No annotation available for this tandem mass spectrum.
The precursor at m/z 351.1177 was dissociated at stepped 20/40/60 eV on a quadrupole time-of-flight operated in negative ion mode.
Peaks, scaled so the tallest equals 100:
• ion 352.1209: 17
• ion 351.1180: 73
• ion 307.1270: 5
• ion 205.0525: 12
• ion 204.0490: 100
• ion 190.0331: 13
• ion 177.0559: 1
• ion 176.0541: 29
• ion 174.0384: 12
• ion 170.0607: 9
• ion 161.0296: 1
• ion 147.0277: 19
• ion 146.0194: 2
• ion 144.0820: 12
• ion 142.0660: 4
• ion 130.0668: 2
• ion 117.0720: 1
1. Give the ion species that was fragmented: [M-H]-
2. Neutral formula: C20H20N2O2S
3. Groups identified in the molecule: amide, benzene ring, thiazole
4. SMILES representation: Cc1ccc(-c2csc(=O)n2CC(=O)Nc2ccc(C)cc2C)cc1
5. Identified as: N-(2,4-dimethylphenyl)-2-[4-(4-methylphenyl)-2-oxo-2,3-dihydro-1,3-thiazol-3-yl]acetamide
